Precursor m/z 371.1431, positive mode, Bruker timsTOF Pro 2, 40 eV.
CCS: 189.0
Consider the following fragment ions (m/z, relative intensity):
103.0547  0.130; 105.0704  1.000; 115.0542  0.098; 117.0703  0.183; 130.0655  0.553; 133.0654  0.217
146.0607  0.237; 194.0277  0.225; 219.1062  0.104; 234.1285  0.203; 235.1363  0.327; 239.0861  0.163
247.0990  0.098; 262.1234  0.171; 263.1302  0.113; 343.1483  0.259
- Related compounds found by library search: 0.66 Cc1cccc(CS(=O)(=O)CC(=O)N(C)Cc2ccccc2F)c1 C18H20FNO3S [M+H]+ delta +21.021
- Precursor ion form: [M+H]+
- Candidate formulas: C20H20ClFN4 (-0.6 ppm), C15H17F3N6O2 (-1.9 ppm), C20H22N2O3S (+1.9 ppm), C11H23ClF4N4O3 (-9.9 ppm); 105 CHNOPSFCl formulas within 10 ppm
- Which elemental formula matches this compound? C20H22N2O3S
- Molecular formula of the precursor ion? C20H23N2O3S+
- Moieties: amide; sulfonamide; benzene ring
- SMILES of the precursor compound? CN(C)S(=O)(=O)c1cccc2c1CCN(C(=O)C1Cc3ccccc31)C2
